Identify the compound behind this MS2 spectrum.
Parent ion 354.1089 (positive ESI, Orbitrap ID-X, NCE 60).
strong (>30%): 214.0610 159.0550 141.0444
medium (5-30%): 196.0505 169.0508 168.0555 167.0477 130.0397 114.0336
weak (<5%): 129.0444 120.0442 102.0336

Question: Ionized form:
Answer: [M+H]+
Question: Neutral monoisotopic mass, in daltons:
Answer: 353.1025
Question: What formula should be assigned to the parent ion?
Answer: C19H12N7O+
Question: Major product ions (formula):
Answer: 196.0505 C11H6N3O+, 169.0508 C9H5N4+, 168.0555 C10H6N3+, 167.0477 C10H5N3+, 141.0444 C9H5N2+
Question: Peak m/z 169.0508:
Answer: C9H5N4+
Question: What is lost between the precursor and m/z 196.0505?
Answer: C8H6N4
Question: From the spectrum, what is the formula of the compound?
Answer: C19H11N7O
Question: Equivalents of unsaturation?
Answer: 18
Question: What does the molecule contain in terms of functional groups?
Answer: nitrile; benzene ring; pyrazole
Question: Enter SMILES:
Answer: N#Cc1cccc(-n2ccc(-c3nc(-c4n[nH]c5ccccc45)no3)n2)c1
